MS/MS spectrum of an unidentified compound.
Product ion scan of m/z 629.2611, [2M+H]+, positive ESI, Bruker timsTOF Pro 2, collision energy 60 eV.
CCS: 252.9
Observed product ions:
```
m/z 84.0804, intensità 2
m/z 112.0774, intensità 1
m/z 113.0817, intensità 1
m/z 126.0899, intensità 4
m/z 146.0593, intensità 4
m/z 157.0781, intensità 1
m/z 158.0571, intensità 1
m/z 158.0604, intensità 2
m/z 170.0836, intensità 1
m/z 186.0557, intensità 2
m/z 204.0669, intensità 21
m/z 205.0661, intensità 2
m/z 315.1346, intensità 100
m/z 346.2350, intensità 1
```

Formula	C17H18N2O4
Groups	carboxylic acid, amide, benzene ring, pyridine, piperidine
Smiles	O=C(O)C1CCCCN1C(=O)Cn1ccc(=O)c2ccccc21
